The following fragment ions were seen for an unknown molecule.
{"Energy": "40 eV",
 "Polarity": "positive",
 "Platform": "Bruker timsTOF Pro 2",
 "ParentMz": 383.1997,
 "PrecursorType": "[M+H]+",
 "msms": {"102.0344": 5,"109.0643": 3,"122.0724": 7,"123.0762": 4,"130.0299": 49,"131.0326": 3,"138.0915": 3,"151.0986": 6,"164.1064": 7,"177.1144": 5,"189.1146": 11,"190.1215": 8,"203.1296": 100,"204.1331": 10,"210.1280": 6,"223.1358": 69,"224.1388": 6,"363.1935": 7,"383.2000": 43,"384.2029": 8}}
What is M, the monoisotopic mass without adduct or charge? 382.1917
Report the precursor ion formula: C20H24FN6O+
Major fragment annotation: 363.1935 C20H23N6O+, 223.1358 C11H16FN4+, 203.1296 C11H15N4+, 130.0299 C8H4NO+, 102.0344 C7H4N+
Composition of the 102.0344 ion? C7H4N+
Annotated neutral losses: FH (hydrogen fluoride) to 363.1935
Empirical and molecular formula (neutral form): C20H23FN6O
What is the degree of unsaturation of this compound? 12
What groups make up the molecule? amide; aniline nitrogen; nitrile; benzene ring; pyrrolidine; pyrimidine
Enter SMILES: CN(CC1CC(F)CN1c1ccnc(N(C)C)n1)C(=O)c1ccc(C#N)cc1
